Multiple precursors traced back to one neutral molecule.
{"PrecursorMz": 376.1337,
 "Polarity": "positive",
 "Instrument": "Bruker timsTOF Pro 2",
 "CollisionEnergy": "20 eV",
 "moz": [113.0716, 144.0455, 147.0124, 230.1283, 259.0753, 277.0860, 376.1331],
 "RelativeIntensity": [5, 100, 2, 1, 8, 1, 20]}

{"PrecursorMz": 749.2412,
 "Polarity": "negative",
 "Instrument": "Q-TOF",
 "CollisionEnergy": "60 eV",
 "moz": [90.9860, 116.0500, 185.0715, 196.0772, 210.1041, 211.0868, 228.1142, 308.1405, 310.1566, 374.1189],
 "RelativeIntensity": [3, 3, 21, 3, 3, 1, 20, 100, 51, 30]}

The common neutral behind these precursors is 375.1264 from 376.1337 as [M+H]+, 375.1242 from 749.2412 as [2M-H]-.
- State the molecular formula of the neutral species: C18H21N3O4S
- Fragment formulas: from the [M+H]+ precursor, 144.0455 C9H6NO+, 113.0716 C5H9N2O+
- Annotated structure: O=C(c1cc2ccccc2[nH]1)N1CCN(C(=O)C2CCS(=O)(=O)C2)CC1
- Known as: 3-[4-(1H-indole-2-carbonyl)piperazine-1-carbonyl]-1lambda6-thiolane-1,1-dione
